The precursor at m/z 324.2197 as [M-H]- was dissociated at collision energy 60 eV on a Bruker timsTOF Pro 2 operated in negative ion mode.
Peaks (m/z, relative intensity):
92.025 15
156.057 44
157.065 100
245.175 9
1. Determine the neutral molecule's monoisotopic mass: 325.2266
2. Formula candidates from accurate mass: C19H27N5 (+1.0 ppm), C18H31NO4 (+5.1 ppm), C19H32FNS (+9.3 ppm), C16H31N5S (-9.3 ppm); 15 CHNOPSFCl formulas within 10 ppm
3. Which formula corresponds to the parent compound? C19H27N5
4. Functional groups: secondary amine, tertiary amine, pyridine, pyrrolidine, imidazole
5. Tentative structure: c1cncc(C(NC2CCN(CC3CCCC3)C2)c2ncc[nH]2)c1
6. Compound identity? 1-(cyclopentylmethyl)-N-[(1H-imidazol-2-yl)(pyridin-3-yl)methyl]pyrrolidin-3-amine
